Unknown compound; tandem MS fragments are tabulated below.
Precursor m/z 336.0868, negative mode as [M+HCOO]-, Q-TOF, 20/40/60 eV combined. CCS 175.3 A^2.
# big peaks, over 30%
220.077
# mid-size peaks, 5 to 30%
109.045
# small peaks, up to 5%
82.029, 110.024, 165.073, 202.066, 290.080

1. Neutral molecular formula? C13H13F4NO2
2. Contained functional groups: amide, alcohol, benzene ring, pyrrolidine, trifluoromethyl, aryl fluoride
3. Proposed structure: Cc1ccc(F)cc1C(=O)N1CCC(O)(C(F)(F)F)C1
